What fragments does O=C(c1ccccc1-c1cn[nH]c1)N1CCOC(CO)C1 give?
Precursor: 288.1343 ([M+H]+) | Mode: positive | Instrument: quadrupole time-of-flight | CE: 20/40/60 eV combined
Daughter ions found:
"ProductMz","intensity"
"89.0388","12"
"115.0546","2"
"116.0500","24"
"126.0343","2"
"142.0533","3"
"143.0610","6"
"153.0454","31"
"171.0560","100"
"288.1354","5"
CCS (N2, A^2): 162.8
